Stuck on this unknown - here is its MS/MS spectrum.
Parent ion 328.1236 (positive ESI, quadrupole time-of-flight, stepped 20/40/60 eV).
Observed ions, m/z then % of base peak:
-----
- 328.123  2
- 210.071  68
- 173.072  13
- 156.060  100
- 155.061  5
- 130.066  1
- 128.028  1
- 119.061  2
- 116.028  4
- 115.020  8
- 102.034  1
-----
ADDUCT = [M+H]+
NEUTRAL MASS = 327.1154
PRECURSOR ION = C16H18N5OS+
FRAGMENTS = 210.071 C9H12N3OS+; 173.072 C10H9N2O+; 156.060 C6H10N3S+; 155.061 C10H7N2+; 116.028 C3H6N3S+
FORMULA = C16H17N5OS
RDBE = 11
GROUPS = amide; nitrile; thioether; benzene ring
SMILES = C=CCn1c(C)nnc1SCCC(=O)Nc1ccccc1C#N
